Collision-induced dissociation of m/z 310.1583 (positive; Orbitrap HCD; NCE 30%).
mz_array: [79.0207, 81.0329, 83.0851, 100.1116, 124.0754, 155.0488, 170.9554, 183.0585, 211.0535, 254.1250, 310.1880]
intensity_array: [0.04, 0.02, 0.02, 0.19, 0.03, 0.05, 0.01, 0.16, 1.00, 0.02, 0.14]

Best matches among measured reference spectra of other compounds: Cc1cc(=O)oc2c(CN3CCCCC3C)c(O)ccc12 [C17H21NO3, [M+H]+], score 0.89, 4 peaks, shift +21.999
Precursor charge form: [M+H]+
State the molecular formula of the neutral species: C15H23N3O2S
Assigned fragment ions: 211.0535 C9H11N2O2S+; 183.0585 C8H11N2OS+; 100.1116 C6H14N+
Give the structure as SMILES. CCc1c(C)[nH]c(SCC(=O)NC2CCCCC2)nc1=O
